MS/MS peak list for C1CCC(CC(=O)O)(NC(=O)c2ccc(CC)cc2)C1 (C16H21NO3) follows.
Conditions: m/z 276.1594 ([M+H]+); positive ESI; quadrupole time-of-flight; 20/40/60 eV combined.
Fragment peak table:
77.0396	10	C6H5+
79.0553	16	C6H7+
81.0707	3	C6H9+
84.0817	3	C5H10N+
103.0552	10	C8H7+
105.0707	19	C8H9+
107.0863	2	C8H11+
109.0656	8	C7H9O+
126.0924	3	C7H12NO+
133.0657	100	C9H9O+
150.0920	25	C9H12NO+
216.1386	4	C14H18NO+
258.1495	6	C16H20NO2+
276.1598	2	C16H22NO3+
